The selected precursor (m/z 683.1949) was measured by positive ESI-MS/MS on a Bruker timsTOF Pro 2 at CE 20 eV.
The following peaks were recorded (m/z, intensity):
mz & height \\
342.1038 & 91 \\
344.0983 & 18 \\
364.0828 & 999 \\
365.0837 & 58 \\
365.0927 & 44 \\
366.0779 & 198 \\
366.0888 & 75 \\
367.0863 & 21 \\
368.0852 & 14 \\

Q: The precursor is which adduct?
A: [2M+H]+
Q: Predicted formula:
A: C18H16ClN3O2
